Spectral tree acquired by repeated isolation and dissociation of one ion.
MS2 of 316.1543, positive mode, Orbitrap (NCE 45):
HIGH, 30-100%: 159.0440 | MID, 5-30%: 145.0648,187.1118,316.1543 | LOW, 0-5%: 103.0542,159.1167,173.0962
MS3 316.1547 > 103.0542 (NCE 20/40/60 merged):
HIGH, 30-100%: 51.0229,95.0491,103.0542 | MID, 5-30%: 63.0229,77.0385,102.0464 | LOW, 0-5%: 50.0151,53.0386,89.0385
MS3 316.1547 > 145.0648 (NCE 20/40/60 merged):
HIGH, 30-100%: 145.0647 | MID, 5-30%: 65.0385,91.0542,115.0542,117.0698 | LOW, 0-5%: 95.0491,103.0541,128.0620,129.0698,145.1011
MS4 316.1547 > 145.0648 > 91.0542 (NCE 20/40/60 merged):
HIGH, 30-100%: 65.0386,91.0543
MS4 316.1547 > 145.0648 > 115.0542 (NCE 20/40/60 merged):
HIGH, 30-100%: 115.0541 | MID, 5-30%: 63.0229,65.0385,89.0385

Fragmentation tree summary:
C18H22NO4+ -(C10H15NO4)-> C8H7+
By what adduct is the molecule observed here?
[M+H]+
MolecularFormula:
C18H21NO4
Output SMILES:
Cc1cccc2oc(C(=O)N3CC(C)(C)OC4COCC43)cc12
